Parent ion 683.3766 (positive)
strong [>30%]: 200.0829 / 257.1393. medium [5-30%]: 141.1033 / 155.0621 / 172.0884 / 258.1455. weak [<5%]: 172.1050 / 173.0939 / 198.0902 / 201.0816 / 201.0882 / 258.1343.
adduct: [2M+H]+
neutral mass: 341.1852
formula: C18H23N5O2
smiles: CN1CCN(C(=O)c2cccc(Nc3cnn(C)c3)c2)C(C)(C)C1=O
instrument: Bruker timsTOF Pro 2
collision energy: 60 eV
ccs: 264.2
